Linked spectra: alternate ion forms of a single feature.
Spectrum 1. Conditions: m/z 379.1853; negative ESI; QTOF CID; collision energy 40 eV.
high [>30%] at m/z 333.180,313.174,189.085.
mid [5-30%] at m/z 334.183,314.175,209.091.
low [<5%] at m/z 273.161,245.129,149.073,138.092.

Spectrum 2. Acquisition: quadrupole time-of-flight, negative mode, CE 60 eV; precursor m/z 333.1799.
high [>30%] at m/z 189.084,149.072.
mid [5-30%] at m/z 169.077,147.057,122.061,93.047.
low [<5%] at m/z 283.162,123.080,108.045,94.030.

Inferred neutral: 334.1871 from 379.1853 as [M+HCOO]-; 334.1872 from 333.1799 as [M-H]-
{"formula": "C16H25F3N2O2", "fragments": "from the [M+HCOO]- precursor, 333.180 C16H24F3N2O2-; 313.174 C16H23F2N2O2-; 273.161 C16H21N2O2-; 209.091 C8H12F3N2O-", "smiles": "C(O)C1C2CCC(C2)C1NC(=O)C1CCN(CC(F)(F)F)CC1"}
